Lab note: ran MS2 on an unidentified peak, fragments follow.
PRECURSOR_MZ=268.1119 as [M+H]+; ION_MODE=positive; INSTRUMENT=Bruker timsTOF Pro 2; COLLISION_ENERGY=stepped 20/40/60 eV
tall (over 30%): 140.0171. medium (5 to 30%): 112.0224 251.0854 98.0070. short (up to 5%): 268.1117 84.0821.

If [M+H]+ is correct, the neutral compound is 268.1119 - 1.0073 = 267.1046 Da.
Mass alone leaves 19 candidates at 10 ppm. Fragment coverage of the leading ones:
C12H17N3O2S +1.8 ppm, 100%
C7H18ClN7S +5.0 ppm, 100%
C9H15F2N3O4 +5.8 ppm, 100%
The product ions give C12H17N3O2S and C7H18ClN7S the same support; formula: C12H17N3O2S (+1.8 ppm, RDBE 6).
So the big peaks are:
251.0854 C12H15N2O2S+, loss of ammonia (H3N)
140.0171 C6H6NOS+, loss of C6H12N2O
112.0224 C5H6NS+, loss of C7H12N2O2
98.0070 C4H4NS+, loss of C8H14N2O2
Interpreted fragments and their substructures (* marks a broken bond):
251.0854 *C(=O)C1CCCCN1C(=O)CCc1nccs1
140.0171 *C(=O)CCc1nccs1
112.0224 *CCc1nccs1
98.0070 *Cc1nccs1
Hit: 1-[3-(1,3-thiazol-2-yl)propanoyl]piperidine-2-carboxamide, C12H17N3O2S, NC(=O)C1CCCCN1C(=O)CCc1nccs1
